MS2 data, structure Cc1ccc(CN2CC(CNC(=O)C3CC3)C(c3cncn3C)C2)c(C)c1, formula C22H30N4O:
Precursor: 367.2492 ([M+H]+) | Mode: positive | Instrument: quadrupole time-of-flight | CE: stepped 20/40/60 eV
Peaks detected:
- +++ (>30%): 119.0859 [C9H11+] 367.2495 [C22H31N4O+]
- ++ (5-30%): 91.0546 [C7H7+] 249.1712 [C13H21N4O+]
- + (<5%): 77.0388 [C6H5+] 103.0546 [C8H7+] 104.0623 [C8H8+] 117.0703 [C9H9+]
CCS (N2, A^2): 192.6
